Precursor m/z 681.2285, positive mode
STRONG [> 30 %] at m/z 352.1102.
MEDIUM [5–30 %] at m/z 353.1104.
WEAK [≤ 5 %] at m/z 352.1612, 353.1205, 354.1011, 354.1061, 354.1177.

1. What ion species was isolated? [2M+Na]+
2. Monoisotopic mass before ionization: 329.1198
3. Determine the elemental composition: C17H19N3O2S
4. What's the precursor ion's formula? C34H38N6NaO4S2+
5. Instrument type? Bruker timsTOF Pro 2
6. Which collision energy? 20 eV
7. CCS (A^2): 261.0
